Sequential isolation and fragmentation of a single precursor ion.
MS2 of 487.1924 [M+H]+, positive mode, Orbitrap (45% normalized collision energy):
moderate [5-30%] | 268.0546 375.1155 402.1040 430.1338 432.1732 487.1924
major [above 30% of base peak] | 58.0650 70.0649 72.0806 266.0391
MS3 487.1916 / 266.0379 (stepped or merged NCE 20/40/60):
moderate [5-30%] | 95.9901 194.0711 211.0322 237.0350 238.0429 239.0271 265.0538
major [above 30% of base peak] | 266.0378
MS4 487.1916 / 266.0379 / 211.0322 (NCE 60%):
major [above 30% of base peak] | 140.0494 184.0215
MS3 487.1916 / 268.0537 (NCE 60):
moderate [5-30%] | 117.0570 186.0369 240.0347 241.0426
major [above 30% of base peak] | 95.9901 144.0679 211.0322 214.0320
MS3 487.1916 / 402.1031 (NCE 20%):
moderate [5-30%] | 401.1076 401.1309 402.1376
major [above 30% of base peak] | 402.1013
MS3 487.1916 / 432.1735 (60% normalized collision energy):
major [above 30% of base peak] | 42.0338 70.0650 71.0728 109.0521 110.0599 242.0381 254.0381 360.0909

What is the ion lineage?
C26H27N6O2S+, minus C12H19N3O gives C14H8N3OS+, minus C2HNO gives C12H7N2S+
C26H27N6O2S+, minus C12H17N3O gives C14H10N3OS+
C26H27N6O2S+, minus C5H11N gives C21H16N5O2S+
Determine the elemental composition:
C26H26N6O2S
Class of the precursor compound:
Organoheterocyclic compounds > Diazinanes > Piperazines
What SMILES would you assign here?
C=CC(=O)Nc1cccc(Oc2nc(Nc3ccc(N4CCN(C)CC4)cc3)nc3ccsc23)c1
Name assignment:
Olmutinib
